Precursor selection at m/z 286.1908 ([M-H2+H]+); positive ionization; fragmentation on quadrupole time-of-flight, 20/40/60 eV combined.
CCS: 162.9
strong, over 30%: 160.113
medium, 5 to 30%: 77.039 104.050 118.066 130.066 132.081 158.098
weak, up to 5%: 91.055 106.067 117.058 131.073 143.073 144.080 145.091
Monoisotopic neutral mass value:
287.1998
Which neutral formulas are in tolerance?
C17H25N3O (-2.1 ppm), C12H25F4N3 (+2.5 ppm), C14H26FN3O2 (-6.0 ppm); 7 CHNOPSFCl formulas within 10 ppm
Q: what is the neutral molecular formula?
C17H25N3O
Exercise: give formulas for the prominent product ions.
160.113 C11H14N+; 158.098 C11H12N+; 132.081 C9H10N+; 130.066 C9H8N+; 118.066 C8H8N+; 106.067 C7H8N+; 104.050 C7H6N+; 77.039 C6H5+
Any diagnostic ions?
77.039 = phenyl
Top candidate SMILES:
CC1(C)CNC(=O)C1NCC1CCCN1c1ccccc1
